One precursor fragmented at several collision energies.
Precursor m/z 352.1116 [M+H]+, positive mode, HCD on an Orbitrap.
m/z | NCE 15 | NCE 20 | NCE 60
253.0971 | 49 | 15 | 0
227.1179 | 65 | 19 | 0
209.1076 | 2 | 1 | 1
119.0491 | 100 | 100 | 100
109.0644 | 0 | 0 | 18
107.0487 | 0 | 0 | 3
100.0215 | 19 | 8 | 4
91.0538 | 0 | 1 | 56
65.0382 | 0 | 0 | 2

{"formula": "C19H17N3O2S", "smiles": "Cc1ccccc1C(=O)Nc1ccccc1NC(=O)Nc1cccs1"}
